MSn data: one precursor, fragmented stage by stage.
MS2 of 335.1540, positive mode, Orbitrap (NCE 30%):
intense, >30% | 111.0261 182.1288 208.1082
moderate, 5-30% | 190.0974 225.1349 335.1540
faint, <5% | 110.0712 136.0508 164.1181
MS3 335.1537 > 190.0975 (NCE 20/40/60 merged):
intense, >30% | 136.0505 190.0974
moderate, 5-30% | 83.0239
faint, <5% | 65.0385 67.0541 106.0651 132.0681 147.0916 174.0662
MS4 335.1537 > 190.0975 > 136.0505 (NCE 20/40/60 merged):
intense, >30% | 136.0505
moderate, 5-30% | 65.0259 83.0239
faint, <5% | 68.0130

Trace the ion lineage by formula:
C16H23N4O2S+ -(C6H11NOS)-> C10H12N3O+ -(C4H6)-> C6H6N3O+
Adduct	[M+H]+
Formula	C16H22N4O2S
Smiles	CC(NC(=O)Nc1cc(C2CCCOC2)nn1C)c1cccs1
